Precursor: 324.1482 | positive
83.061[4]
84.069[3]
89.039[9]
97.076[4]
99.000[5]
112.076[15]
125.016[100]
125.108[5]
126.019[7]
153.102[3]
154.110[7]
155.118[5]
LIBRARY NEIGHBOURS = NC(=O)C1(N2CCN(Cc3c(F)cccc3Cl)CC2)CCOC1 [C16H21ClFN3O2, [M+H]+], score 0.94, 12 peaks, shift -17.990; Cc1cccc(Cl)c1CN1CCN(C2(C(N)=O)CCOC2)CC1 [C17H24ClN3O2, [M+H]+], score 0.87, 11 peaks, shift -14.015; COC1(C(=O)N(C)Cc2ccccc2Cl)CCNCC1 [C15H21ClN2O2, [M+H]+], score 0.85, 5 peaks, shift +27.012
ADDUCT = [M+H]+
CANDIDATE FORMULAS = C8H20F3N5O5 (-2.3 ppm), C16H22ClN3O2 (+2.7 ppm), C9H16F3N9O (-6.4 ppm); 36 CHNOPSFCl formulas within 10 ppm
FORMULA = C16H22ClN3O2
FRAGMENTS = 125.016 C7H6Cl+; 112.076 C6H10NO+; 89.039 C7H5+
SMILES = NC(=O)C1(N2CCN(Cc3ccccc3Cl)CC2)CCOC1
NAME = 3-{4-[(2-chlorophenyl)methyl]piperazin-1-yl}oxolane-3-carboxamide
INSTRUMENT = Bruker timsTOF Pro 2
COLLISION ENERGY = 60 eV
CCS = 169.0
